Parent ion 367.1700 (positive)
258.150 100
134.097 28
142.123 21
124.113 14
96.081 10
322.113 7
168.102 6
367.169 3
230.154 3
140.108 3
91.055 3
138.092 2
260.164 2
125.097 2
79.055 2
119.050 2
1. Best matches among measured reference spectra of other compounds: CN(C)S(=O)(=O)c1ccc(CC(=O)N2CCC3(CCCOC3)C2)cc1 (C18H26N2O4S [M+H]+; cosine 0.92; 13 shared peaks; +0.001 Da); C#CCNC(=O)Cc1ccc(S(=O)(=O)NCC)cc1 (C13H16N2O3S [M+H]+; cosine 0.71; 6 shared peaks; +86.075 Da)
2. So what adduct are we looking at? [M+H]+
3. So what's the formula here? C18H26N2O4S
4. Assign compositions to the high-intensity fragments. 258.150 C16H20NO2+; 142.123 C8H16NO+; 134.097 C9H12N+
5. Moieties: amide; sulfonamide; benzene ring; pyrrolidine
6. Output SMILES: CCNS(=O)(=O)c1ccc(CC(=O)N2CCC3(CCCOC3)C2)cc1
7. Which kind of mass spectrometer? Bruker timsTOF Pro 2
8. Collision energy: 40 eV
